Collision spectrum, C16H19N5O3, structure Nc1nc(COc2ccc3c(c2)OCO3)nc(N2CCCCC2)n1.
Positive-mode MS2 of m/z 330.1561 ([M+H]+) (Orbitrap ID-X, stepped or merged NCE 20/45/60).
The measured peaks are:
-----
84.0804|9
150.0770|9
151.0849|7
164.0927|20
165.1006|8
178.1084|7
193.1320|76
330.1562|100
-----
